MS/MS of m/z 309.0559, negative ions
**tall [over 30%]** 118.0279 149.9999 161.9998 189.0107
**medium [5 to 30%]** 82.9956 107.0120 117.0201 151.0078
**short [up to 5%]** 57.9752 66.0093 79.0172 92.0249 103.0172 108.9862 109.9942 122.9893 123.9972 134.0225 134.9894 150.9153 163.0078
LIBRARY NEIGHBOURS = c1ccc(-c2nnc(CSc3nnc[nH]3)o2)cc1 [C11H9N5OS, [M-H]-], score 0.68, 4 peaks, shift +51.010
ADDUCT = [M-H]-
NEUTRAL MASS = 310.0637
FORMULA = C14H10N6OS
NAME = 6-{[(5-phenyl-1,3,4-oxadiazol-2-yl)methyl]sulfanyl}-9H-purine
SMILES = c1ccc(-c2nnc(CSc3ncnc4nc[nH]c34)o2)cc1
INSTRUMENT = Orbitrap ID-X
COLLISION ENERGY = NCE 60
